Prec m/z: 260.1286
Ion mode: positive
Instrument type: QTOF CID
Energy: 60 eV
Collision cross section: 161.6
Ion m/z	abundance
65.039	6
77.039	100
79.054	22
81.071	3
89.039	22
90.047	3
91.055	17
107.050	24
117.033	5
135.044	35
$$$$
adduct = [M+H]+
formula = C15H17NO3
smiles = O=C(O)c1cccc(CNC(=O)C2CC2C2CC2)c1
